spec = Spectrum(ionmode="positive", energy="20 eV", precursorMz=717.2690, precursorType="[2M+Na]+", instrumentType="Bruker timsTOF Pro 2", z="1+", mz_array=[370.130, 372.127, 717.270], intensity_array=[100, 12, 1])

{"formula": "C18H22ClN3O2"}
